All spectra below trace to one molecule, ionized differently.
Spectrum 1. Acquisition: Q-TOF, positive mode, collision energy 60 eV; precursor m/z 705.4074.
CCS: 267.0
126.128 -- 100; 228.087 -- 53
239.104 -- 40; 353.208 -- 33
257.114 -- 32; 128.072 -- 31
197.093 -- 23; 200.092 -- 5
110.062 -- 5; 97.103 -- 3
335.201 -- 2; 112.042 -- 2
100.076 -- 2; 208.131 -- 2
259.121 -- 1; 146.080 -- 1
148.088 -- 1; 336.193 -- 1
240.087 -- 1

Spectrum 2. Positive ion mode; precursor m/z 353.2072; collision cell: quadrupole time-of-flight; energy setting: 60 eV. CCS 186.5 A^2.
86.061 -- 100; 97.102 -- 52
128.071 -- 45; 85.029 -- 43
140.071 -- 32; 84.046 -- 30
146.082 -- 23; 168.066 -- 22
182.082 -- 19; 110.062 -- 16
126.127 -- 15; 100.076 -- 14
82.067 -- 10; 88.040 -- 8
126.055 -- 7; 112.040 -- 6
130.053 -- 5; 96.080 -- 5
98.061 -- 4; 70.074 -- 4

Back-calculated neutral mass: 352.2001 from 705.4074 as [2M+H]+; 352.1999 from 353.2072 as [M+H]+.
Which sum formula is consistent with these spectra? C18H28N2O5. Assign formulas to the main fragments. from the [M+H]+ precursor, 140.071 C7H10NO2+, 128.071 C6H10NO2+, 97.102 C7H13+, 86.061 C4H8NO+, 85.029 C4H5O2+. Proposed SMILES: CC1CCC(N2CC(C(=O)N3CCOC(CC(=O)O)C3)CC2=O)CC1. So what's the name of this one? 2-{4-[1-(4-methylcyclohexyl)-5-oxopyrrolidine-3-carbonyl]morpholin-2-yl}acetic acid.
